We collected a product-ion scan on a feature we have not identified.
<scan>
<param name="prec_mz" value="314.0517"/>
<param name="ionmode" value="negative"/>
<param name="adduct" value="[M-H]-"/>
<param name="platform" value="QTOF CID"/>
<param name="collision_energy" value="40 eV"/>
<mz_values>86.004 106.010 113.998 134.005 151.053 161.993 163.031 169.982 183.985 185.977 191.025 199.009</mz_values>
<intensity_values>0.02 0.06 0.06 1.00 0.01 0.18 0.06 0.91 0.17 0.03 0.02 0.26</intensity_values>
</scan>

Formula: C13H12ClF2N3O2
Smiles: CC(CC#N)N(C)C(=O)C(=O)Nc1c(F)cc(Cl)cc1F
